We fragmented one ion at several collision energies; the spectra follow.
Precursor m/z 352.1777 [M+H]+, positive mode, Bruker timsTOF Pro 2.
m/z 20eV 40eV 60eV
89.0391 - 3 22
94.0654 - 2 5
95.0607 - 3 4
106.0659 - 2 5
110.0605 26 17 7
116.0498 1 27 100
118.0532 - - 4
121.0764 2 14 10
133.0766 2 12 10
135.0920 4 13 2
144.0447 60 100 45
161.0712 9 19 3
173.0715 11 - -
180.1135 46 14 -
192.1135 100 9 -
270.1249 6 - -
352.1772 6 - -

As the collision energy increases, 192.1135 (C10H14N3O+) gives way to 116.0498 (C8H6N+) as the dominant ion.
Based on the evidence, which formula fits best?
C19H21N5O2
What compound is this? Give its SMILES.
CN1C(=O)CC(CNC(=O)c2cc3ccccn3c2)C1c1cnn(C)c1
Identify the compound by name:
N-{[(2R,3S)-1-methyl-2-(1-methyl-1H-pyrazol-4-yl)-5-oxopyrrolidin-3-yl]methyl}indolizine-2-carboxamide
